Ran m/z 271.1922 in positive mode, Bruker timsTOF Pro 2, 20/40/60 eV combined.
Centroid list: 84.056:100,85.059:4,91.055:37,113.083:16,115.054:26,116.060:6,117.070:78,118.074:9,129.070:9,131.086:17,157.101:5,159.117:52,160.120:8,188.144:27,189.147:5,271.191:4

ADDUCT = [M+H]+
NEUTRAL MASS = 270.1844
PRECURSOR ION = C16H23N4+
FRAGMENTS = 188.144 C13H18N+, 159.117 C12H15+, 117.070 C9H9+, 91.055 C7H7+, 84.056 C3H6N3+
FORMULA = C16H22N4
GROUPS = secondary amine, benzene ring
SMILES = C(NC1CC(c2ccccc2)C1(C)C)c1nncn1C
